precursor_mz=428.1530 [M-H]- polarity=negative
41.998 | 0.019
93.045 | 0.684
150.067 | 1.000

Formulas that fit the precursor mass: C24H20FN5O2 (+0.4 ppm), C19H21ClFN9 (+2.4 ppm), C13H23ClF3N9O2 (-2.9 ppm), C12H24FN7O9 (-3.9 ppm); 83 CHNOPSFCl formulas within 5 ppm. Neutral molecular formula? C24H20FN5O2. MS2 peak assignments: 150.067 C7H8N3O-, 93.045 C5H5N2-. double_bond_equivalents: 17. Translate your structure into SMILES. O=C(Cc1cn(-c2ccccc2)nc1-c1ccc(F)cc1)NCC(=O)Nc1cccnc1. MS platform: Orbitrap ID-X. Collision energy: NCE 60%.
